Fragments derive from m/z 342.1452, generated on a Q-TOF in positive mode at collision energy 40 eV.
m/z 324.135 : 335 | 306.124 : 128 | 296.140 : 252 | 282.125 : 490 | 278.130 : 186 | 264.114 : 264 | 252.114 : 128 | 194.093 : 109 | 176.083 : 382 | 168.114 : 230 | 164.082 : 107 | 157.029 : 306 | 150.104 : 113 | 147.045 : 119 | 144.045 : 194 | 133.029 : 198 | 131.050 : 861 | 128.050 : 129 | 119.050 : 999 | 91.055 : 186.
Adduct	[M+H]+
Formula	C18H19N3O4
Fragments	324.135 C18H18N3O3+, 282.125 C16H16N3O2+, 176.083 C9H10N3O+, 131.050 C9H7O+, 119.050 C8H7O+
Neutral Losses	H2O (water) to 324.135
Smiles	O=C1OC(C(=O)Nc2cc(C3CCOCC3)[nH]n2)Cc2ccccc21
